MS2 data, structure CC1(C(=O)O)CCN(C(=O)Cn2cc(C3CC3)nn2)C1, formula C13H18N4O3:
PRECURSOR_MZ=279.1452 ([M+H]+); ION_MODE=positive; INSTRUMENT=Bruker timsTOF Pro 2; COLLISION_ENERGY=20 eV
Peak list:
84.081; 10% (C5H10N+) / 94.066; 28% (C6H8N+) / 96.082; 7% (C6H10N+) / 112.076; 9% (C6H10NO+) /
128.071; 17% (C6H10NO2+) / 130.087; 9% (C6H12NO2+) / 142.087; 14% (C7H12NO2+) / 170.082; 26% (C8H12NO3+) /
205.134; 5% / 223.108; 12% / 251.139; 28% / 279.145; 100% (C13H19N4O3+)
